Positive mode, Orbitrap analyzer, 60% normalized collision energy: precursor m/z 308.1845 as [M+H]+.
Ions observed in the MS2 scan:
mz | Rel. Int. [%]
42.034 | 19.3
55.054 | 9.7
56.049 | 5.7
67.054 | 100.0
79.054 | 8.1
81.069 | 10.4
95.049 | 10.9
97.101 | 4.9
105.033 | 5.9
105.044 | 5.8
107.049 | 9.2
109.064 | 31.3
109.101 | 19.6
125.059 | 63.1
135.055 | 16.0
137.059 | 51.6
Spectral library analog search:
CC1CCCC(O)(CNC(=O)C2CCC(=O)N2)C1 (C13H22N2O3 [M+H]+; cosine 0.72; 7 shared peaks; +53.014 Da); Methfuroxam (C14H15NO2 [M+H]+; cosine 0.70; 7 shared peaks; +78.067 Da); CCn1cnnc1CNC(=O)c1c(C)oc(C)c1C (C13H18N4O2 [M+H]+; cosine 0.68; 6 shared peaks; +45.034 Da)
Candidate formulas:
C12H26ClN5O2 (-0.9 ppm), C10H22FN7O3 (+1.3 ppm), C17H25NO4 (-3.7 ppm); 7 CHNOPSFCl formulas within 5 ppm
Formula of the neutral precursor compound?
C17H25NO4
Enter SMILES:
COc1cccc(OCC(=O)NCC(O)C2CCCCC2)c1
